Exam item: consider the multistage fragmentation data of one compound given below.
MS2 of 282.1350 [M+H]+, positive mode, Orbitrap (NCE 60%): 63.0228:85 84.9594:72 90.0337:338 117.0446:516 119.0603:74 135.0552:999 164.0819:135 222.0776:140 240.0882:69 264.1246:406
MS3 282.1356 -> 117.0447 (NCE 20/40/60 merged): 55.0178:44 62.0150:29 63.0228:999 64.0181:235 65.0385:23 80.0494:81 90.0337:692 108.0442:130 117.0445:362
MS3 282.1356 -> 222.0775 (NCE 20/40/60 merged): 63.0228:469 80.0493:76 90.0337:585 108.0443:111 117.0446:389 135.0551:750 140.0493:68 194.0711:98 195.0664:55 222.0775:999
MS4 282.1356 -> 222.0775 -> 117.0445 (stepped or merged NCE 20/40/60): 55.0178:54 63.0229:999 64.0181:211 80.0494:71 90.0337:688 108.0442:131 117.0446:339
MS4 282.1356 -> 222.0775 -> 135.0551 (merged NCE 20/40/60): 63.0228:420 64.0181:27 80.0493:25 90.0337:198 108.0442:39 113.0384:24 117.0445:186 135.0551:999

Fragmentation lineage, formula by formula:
C15H16N5O+ -(C8H11N3O)-> C7H5N2+
C15H16N5O+ -(C3H8O)-> C12H8N5+ -(C5H3N3)-> C7H5N2+
1. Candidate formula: C15H15N5O
2. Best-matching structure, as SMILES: Cc1nc(C(=O)Nc2cc3n(n2)CCCC3)ccc1C#N
